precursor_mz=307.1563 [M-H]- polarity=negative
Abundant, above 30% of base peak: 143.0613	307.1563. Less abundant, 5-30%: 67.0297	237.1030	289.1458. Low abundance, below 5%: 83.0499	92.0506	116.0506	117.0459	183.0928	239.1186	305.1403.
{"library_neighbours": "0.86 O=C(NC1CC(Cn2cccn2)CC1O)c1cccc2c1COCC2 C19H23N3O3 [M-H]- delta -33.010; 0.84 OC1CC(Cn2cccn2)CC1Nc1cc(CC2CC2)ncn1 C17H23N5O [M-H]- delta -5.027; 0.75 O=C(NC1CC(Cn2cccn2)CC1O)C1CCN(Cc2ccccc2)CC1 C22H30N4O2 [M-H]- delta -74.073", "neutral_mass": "308.1637", "formula": "C18H20N4O", "fragments": "289.1458 C18H17N4-; 143.0613 C9H7N2-; 67.0297 C3H3N2-", "neutral_losses": "H2O (water) to 289.1458", "smiles": "OC1CC(Cn2cccn2)CC1Nc1ccnc2ccccc12", "instrument": "Orbitrap ID-X, MSn scans merged into one pseudo-MS2", "collision_energy": "NCE 20/30/40/60 merged"}
